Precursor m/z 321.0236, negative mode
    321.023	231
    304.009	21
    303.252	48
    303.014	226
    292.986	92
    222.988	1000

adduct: [M-H]-
neutral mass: 322.0317
formula: C14H15BrN2O2
fragments: 303.014 C14H12BrN2O-, 222.988 C9H8BrN2-
name: N-[(5-bromo-1H-indol-2-yl)methyl]-1-hydroxycyclobutane-1-carboxamide
smiles: O=C(NCc1cc2cc(Br)ccc2[nH]1)C1(O)CCC1
instrument: Bruker timsTOF Pro 2
collision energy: 20 eV
ccs: 187.5
